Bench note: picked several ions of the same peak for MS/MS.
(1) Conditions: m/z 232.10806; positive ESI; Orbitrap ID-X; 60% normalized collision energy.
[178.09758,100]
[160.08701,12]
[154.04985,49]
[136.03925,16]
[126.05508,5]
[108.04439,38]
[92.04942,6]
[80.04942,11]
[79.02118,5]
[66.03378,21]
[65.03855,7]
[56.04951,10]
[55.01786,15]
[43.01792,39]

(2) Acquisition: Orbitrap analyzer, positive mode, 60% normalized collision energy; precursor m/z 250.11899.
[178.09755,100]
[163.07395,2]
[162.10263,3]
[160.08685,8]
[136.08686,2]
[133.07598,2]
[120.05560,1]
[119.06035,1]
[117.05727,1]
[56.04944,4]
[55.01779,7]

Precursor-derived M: 249.1113 from 232.10806 as [M+H-H2O]+, 249.1117 from 250.11899 as [M+H]+.
FORMULA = C12H15N3O3
FRAGMENTS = from the [M+H]+ precursor, 178.09755 C9H12N3O+, 160.08685 C9H10N3+, 55.01779 C3H3O+
SMILES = Cc1cc(=O)n(CCC(=O)O)c2nn(C)c(C)c12
